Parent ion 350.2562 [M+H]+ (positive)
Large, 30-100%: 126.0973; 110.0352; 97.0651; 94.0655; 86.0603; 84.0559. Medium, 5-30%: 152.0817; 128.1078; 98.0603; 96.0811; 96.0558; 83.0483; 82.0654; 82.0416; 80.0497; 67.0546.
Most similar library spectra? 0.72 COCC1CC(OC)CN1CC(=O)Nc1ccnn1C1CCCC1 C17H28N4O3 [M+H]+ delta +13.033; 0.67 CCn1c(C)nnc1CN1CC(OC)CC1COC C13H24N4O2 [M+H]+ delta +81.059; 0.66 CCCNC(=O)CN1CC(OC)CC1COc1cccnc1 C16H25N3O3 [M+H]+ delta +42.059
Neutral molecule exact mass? 349.2478
Candidate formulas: C15H32FN5O3 (0.0 ppm), C18H31N5O2 (+3.3 ppm), C13H32ClN9 (+5.7 ppm), C15H35N5O2S (-6.4 ppm), C17H35NO6 (+7.1 ppm); 10 CHNOPSFCl formulas within 10 ppm
Which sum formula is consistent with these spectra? C18H31N5O2
Canonical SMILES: CCCn1[nH]ccc1=NC(=O)CN1CC(OC)CC1CN1CCCC1
Instrument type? Bruker timsTOF Pro 2
CE: 60 eV
Collision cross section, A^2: 187.5
